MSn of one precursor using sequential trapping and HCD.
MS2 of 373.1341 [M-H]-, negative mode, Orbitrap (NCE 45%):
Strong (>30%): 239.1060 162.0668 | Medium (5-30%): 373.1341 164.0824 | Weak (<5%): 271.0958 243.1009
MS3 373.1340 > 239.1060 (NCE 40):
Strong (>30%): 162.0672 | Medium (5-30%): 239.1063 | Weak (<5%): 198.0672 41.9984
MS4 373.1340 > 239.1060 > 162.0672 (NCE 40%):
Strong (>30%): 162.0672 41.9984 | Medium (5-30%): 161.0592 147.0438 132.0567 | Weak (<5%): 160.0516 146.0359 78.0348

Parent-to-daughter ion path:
C18H21N4O3S- -(C4H8NO2S)-> C14H13N3O- -(C6H5)-> C8H8N3O-
1. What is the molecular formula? C18H22N4O3S
2. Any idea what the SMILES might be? Cc1c(NC(=O)c2ccc(S(=O)(=O)N3CCCC3)cc2)n[nH]c1C1CC1
